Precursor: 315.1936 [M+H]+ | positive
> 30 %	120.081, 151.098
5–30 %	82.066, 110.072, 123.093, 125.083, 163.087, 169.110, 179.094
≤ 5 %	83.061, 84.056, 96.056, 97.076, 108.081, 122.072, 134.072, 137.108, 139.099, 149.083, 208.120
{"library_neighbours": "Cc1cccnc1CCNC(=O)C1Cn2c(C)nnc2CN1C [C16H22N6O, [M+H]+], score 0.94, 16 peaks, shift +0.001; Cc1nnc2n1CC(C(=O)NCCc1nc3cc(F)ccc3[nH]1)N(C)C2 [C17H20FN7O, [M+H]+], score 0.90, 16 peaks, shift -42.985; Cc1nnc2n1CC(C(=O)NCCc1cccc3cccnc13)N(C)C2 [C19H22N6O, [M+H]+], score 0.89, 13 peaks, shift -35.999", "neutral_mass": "314.1855", "candidate_formulas": "C16H22N6O (+2.6 ppm), C16H30N2S2 (+4.1 ppm), C10H24F2N6O3 (-4.7 ppm), C11H28FN4O3P (-6.3 ppm), C12H28ClFN4O2 (-6.9 ppm); 23 CHNOPSFCl formulas within 10 ppm", "formula": "C16H22N6O", "smiles": "Cc1ccc(CCNC(=O)C2Cn3c(C)nnc3CN2C)nc1", "instrument": "Bruker timsTOF Pro 2", "collision_energy": "40 eV", "ccs": "168.9"}
